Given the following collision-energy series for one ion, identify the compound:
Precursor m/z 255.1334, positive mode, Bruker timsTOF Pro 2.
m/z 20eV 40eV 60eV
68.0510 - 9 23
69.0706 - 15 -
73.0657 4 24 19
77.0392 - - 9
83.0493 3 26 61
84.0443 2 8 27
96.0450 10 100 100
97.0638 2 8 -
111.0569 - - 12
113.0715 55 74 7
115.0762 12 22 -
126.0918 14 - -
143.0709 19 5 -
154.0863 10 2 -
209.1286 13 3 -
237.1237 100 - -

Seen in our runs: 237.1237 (C12H17N2O3+) tops the low-energy scan, 96.0450 (C5H6NO+) tops the high-energy scan.
{"adduct": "[M+H]+", "fragments": "237.1237 C12H17N2O3+; 209.1286 C11H17N2O2+; 154.0863 C8H12NO2+; 143.0709 C7H11O3+; 126.0918 C7H12NO+; 115.0762 C6H11O2+; 113.0715 C5H9N2O+; 111.0569 C5H7N2O+", "formula": "C12H18N2O4", "smiles": "Cc1conc1CNC(=O)CC(C)(C)CC(=O)O"}
